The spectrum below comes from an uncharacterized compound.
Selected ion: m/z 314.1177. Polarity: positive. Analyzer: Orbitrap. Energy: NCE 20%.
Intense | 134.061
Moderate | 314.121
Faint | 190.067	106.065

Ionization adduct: [M+H-H2O]+
Give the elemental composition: C21H17NO3
Resolved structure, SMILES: c1(C(=O)O)ccccc1-c1ccccc1C(=O)N(C)c1ccccc1
